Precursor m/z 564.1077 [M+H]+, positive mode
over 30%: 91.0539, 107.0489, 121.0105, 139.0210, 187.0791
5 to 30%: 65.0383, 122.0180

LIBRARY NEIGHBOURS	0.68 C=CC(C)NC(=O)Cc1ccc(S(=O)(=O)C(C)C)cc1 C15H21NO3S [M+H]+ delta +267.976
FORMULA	C25H20F7NO4S
RDBE	13
CLASS	Benzene and substituted derivatives / Biphenyls and derivatives
SMILES	N(C(=O)Cc1ccc(S(=O)(=O)CC)cc1)c1ccc(-c2ccc(C(O)(C(F)(F)F)C(F)(F)F)cc2F)cc1
INSTRUMENT	Orbitrap ID-X, MSn scans merged into one pseudo-MS2
COLLISION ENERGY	stepped or merged NCE 20/40/45/60
